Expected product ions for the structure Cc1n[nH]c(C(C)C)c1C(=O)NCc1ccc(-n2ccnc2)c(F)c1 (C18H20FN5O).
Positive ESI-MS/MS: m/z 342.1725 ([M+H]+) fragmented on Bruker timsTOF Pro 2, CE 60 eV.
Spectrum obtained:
strong (>30%): 148.0562 176.0750 190.0780
medium (5-30%): 107.0296 108.0376 109.0449 122.0481 135.0490 136.0568 155.0604 156.0684 162.0596 163.0668 175.0670 218.0732
CCS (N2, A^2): 195.5
